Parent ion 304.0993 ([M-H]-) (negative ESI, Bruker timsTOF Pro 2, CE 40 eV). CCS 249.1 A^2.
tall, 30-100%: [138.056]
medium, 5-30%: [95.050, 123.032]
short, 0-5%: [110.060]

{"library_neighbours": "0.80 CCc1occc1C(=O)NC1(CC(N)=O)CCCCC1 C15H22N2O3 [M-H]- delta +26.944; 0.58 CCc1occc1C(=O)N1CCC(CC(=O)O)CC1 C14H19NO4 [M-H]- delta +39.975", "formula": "C16H16FNO4", "precursor_ion": "C16H15FNO4-", "fragments": "138.056 C7H8NO2-, 123.032 C6H5NO2-, 95.050 C6H7O-", "groups": "carboxylic acid; amide; benzene ring; furan; aryl fluoride", "smiles": "CCc1occc1C(=O)NCC(C(=O)O)c1ccc(F)cc1", "name": "3-[(2-ethylfuran-3-yl)formamido]-2-(4-fluorophenyl)propanoic acid"}
